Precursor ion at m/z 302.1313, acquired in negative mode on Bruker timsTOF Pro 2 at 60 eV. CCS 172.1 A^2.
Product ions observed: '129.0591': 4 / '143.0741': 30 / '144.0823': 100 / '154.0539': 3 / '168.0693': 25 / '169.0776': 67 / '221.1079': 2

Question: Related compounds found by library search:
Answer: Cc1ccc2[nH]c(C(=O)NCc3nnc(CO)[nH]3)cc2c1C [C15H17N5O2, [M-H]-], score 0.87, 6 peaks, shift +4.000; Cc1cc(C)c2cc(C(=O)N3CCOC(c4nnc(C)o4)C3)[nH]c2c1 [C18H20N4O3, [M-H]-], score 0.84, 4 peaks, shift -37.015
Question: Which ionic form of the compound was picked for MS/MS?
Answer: [M-H]-
Question: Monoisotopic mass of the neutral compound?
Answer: 303.1383
Question: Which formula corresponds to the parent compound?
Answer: C16H18FN3O2
Question: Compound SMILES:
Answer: Cc1cc(C)c2cc(C(=O)N3CC(F)CC3C(N)=O)[nH]c2c1
